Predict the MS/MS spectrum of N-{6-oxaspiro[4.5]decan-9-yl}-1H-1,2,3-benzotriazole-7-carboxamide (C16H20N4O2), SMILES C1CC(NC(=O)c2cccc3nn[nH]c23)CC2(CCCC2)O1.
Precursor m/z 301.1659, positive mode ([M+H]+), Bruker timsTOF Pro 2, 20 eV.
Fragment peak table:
(93.071, 6) "C7H9+" | (95.086, 5) "C7H11+" | (121.102, 18) "C9H13+" | (139.113, 27) "C9H15O+" | (146.036, 20) "C7H4N3O+" | (163.062, 100) "C7H7N4O+" | (189.078, 20) "C9H9N4O+" | (201.078, 12) "C10H9N4O+" |
(219.089, 16) "C10H11N4O2+" | (301.167, 16) "C16H21N4O2+"
CCS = 170.7
